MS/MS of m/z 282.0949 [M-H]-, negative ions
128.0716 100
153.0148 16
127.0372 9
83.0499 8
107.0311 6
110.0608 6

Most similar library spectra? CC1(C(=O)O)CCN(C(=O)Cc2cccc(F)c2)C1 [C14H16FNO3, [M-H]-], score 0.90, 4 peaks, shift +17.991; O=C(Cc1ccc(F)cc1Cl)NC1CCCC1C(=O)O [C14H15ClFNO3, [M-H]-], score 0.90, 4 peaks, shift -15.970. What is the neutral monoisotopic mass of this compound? 283.1020. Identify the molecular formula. C14H15F2NO3. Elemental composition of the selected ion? C14H14F2NO3-. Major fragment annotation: 128.0716 C6H10NO2-, 127.0372 C7H5F2-, 110.0608 C6H8NO-, 83.0499 C5H7O-. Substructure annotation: carboxylic acid, amide, benzene ring, aryl fluoride. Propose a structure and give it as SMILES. OC(=O)C1CCCC1NC(=O)Cc1ccc(F)c(F)c1. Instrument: Bruker timsTOF Pro 2. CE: 60 eV. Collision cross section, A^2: 165.8.
